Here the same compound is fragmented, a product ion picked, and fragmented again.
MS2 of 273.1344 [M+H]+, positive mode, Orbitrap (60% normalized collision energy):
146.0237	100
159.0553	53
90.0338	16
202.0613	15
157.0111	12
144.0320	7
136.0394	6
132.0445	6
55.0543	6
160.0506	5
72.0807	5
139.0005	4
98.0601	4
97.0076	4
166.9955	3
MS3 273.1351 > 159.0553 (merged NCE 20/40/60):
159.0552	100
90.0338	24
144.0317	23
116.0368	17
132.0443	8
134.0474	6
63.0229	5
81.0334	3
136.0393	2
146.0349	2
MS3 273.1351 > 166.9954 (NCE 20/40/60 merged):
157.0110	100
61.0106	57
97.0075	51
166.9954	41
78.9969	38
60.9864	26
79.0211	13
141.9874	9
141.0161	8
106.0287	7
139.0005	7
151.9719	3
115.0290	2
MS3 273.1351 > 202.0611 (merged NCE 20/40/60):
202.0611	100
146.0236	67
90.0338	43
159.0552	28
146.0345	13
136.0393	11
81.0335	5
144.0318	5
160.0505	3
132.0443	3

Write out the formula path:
C14H17N4O2+ -(C5H10N2O)-> C9H7N2O+
C14H17N4O2+ -(C4H9N)-> C10H8N3O2+
1. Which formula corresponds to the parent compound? C14H16N4O2
2. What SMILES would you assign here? Cc1nnc(-c2ccc(NC(=O)N3CCCC3)cc2)o1
